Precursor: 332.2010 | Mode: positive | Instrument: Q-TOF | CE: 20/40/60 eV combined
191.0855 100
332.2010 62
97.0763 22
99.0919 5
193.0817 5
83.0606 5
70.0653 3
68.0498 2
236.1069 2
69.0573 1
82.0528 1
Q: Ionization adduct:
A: [M+H]+
Q: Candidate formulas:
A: C15H27ClFN5 (-0.5 ppm), C15H29N3O3S (+2.3 ppm), C16H22FN7 (+5.0 ppm), C17H27F2NO3 (-6.6 ppm); 22 CHNOPSFCl formulas within 10 ppm
Q: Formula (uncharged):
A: C15H29N3O3S
Q: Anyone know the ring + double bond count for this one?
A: 3
Q: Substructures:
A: amide; tertiary amine; sulfonamide; piperazine
Q: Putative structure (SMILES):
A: CCS(=O)(=O)N1CCN(CC(=O)NC2CCCCCC2)CC1
